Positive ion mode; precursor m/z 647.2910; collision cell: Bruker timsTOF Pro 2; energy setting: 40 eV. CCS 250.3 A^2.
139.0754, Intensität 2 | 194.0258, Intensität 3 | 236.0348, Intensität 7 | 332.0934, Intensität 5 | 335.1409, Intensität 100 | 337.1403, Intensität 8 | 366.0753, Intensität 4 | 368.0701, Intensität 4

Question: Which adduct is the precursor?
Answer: [2M+Na]+
Question: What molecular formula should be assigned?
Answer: C15H24N2O3S
Question: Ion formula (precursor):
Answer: C30H48N4NaO6S2+
Question: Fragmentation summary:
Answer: 236.0348 C9H11NNaO3S+
Question: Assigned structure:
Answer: CC1CCCN(S(=O)(=O)NCC(O)Cc2ccccc2)C1
Question: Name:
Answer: 1-{[(3-methylpiperidin-1-yl)sulfonyl]amino}-3-phenylpropan-2-ol
